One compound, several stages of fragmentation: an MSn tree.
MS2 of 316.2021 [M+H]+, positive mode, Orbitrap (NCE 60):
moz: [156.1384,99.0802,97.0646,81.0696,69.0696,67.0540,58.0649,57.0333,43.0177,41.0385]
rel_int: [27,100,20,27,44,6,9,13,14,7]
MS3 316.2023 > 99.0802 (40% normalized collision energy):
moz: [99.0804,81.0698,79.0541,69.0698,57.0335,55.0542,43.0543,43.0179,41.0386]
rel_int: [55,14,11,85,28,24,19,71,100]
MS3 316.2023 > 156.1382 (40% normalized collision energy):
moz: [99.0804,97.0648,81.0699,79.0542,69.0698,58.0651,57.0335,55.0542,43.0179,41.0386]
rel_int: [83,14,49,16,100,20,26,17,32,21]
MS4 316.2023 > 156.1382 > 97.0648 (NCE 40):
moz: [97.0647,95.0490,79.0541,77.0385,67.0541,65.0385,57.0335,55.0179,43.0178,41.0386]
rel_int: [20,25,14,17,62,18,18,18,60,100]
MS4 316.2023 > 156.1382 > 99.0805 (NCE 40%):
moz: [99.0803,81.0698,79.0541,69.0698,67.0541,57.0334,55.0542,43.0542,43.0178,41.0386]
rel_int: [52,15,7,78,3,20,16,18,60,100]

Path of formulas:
C18H26N3O2+ -(C12H15N3O)-> C6H11O+
C18H26N3O2+ -(C9H8N2O)-> C9H18NO+ -(C3H9N)-> C6H9O+
C18H26N3O2+ -(C9H8N2O)-> C9H18NO+ -(C3H7N)-> C6H11O+
Formula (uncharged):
C18H25N3O2
Candidate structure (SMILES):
Cc1cccc(-c2nnc(C(C)N(C)CC3CCOCC3)o2)c1
